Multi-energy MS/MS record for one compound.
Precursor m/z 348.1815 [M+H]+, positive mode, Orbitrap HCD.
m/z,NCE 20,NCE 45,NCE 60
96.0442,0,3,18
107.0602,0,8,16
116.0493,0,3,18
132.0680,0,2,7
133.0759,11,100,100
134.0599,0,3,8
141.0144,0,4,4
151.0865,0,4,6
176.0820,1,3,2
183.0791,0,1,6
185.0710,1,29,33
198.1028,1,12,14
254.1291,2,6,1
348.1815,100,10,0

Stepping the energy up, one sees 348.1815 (C20H22N5O+) lose its lead to 133.0759 (C8H9N2+).
Annotate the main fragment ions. 198.1028 C12H12N3+; 185.0710 C11H9N2O+; 133.0759 C8H9N2+; 116.0493 C8H6N+; 107.0602 C6H7N2+; 96.0442 C5H6NO+. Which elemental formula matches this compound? C20H21N5O. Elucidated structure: c1ccccc1-c1cc(C(=O)N(C)C2CN(c3ccccn3)C2)n(C)n1.
